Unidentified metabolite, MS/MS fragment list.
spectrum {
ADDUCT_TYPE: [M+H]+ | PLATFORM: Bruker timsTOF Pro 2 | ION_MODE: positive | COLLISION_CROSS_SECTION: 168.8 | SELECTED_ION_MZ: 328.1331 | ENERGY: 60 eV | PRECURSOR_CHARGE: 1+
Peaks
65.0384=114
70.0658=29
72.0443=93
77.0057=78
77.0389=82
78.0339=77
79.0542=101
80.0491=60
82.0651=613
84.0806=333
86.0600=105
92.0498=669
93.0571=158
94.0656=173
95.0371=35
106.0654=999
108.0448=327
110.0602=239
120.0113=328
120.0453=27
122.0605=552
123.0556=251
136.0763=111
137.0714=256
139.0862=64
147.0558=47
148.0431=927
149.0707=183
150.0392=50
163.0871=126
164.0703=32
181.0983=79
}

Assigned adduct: [M+H]+. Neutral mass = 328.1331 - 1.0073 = 327.1258 Da.
Accurate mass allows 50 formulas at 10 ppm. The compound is C14H21N3O4S (+1.7 ppm, 6 rings plus double bonds).
Fragment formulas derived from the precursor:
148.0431 C5H10NO2S+, loss of C9H12N2O2
122.0605 C7H8NO+, loss of C7H14N2O3S
120.0113 C3H6NO2S+, loss of C11H16N2O2
106.0654 C7H8N+, loss of C7H14N2O4S
92.0498 C6H6N+, loss of C8H16N2O4S
84.0806 C5H10N+, loss of C9H12N2O4S
82.0651 C5H8N+, loss of C9H14N2O4S
Possible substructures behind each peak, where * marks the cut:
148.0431 *C1CS(=O)(=O)CCN1C
122.0605 *Cc1cnccc1OC
120.0113 *N(C)CCS(*)(=O)=O
92.0498 *Cc1cnccc1*
Compound: COc1ccncc1CNC(=O)CC1CS(=O)(=O)CCN1C; Formula: C14H21N3O4S
